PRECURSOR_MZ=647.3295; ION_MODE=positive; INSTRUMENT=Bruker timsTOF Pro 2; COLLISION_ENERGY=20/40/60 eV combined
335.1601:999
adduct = [2M+Na]+
neutral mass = 312.1699
formula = C16H20N6O
